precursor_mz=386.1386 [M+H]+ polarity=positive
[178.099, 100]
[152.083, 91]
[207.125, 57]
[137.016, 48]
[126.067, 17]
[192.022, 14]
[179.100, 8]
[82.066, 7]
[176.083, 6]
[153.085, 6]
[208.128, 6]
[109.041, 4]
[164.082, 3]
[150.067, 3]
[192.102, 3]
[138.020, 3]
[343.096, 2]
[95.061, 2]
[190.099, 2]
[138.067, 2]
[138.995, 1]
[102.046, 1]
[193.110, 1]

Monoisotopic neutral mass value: 385.1306
Which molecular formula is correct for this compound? C19H20ClN5O2
Can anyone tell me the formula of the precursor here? C19H21ClN5O2+
Structure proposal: COc1ccnc(N2CCN(Cc3ncc(-c4ccccc4Cl)o3)CC2)n1
Instrument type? Bruker timsTOF Pro 2
Collision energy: 40 eV
Collision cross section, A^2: 192.3
